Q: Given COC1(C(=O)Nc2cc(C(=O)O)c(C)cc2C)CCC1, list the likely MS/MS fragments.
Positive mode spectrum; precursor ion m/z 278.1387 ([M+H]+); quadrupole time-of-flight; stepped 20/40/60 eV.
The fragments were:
tall (above 30% of base peak)	85.0650 [C5H9O+], 246.1131 [C14H16NO3+]
medium (5-30%)	77.0389 [C6H5+], 91.0544 [C7H7+], 105.0702 [C8H9+], 120.0811 [C8H10N+], 130.0663 [C9H8N+], 131.0731 [C9H9N+], 144.0813 [C10H10N+], 156.0812 [C11H10N+], 157.0891 [C11H11N+], 158.0968 [C11H12N+], 160.0763 [C10H10NO+], 164.0713 [C9H10NO2+], 174.0918 [C11H12NO+], 186.0910 [C12H12NO+], 200.1071 [C13H14NO+], 204.0659 [C11H10NO3+], 228.1028 [C14H14NO2+], 260.1284 [C15H18NO3+]
CCS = 166.7
